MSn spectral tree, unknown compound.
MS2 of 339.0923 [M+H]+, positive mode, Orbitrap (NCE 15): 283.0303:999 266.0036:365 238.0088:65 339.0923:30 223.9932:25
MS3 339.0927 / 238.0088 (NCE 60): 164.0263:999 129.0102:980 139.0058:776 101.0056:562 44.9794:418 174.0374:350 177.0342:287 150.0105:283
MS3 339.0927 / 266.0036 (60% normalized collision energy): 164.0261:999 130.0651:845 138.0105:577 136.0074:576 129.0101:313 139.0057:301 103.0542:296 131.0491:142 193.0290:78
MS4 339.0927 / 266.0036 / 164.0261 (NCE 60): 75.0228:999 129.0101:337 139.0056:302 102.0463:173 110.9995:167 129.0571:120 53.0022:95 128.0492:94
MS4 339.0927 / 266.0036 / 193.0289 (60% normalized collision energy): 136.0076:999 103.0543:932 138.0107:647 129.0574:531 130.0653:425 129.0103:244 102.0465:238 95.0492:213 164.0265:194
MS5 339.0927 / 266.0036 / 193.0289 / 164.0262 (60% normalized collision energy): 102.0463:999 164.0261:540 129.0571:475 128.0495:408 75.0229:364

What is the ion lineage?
C16H20ClN2O2S+, minus C5H11NO gives C11H9ClNOS+
C16H20ClN2O2S+, minus C4H11N gives C12H9ClNO2S+, minus C3H2O2S gives C9H7ClN+
C16H20ClN2O2S+, minus C4H11N gives C12H9ClNO2S+, minus C2HOS gives C10H8ClNO+, minus CHO gives C9H7ClN+
Which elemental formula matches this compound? C16H19ClN2O2S
Enter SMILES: CC(C)(C)NC(=O)CSCc1cc(-c2ccc(Cl)cc2)no1
